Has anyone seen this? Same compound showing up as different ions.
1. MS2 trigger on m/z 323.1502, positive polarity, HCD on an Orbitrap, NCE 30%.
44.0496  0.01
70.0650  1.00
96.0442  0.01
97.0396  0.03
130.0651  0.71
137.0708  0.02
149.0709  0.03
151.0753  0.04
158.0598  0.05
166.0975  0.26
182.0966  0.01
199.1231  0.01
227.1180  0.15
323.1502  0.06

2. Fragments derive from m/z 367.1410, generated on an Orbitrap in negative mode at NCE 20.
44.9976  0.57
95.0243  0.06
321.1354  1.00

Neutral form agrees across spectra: 322.1429 from 323.1502 as [M+H]+, 322.1428 from 367.1410 as [M+HCOO]-.
What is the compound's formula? C18H18N4O2. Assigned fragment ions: from the [M+H]+ precursor, 227.1180 C14H15N2O+, 166.0975 C8H12N3O+, 158.0598 C10H8NO+, 130.0651 C9H8N+, 70.0650 C4H8N+. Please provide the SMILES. c1(CC(=O)N2CCC(Oc3cnccn3)C2)c[nH]c2ccccc12.
